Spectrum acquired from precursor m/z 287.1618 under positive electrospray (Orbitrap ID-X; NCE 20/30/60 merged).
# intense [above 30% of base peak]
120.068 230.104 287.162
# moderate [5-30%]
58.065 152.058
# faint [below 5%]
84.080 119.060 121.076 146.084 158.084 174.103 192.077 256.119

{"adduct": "[M+H]+", "formula": "C14H18N6O", "smiles": "C1CN(C)CCN1c1cc(C(=O)Nc2cn[nH]c2)ccn1"}
